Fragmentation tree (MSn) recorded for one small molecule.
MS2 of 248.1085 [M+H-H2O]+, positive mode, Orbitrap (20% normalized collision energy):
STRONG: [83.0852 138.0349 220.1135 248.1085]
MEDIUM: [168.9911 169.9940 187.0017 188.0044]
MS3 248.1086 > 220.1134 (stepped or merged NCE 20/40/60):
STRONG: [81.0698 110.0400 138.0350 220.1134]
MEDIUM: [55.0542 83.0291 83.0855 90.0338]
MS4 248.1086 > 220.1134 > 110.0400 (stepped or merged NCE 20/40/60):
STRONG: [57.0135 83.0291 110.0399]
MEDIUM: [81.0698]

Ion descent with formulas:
C14H15FNO2+ -(CO)-> C13H15FNO+ -(C7H10O)-> C6H5FN+
FORMULA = C14H16FNO3
SMILES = O=C(O)C1CCCCC1C(=O)Nc1ccccc1F
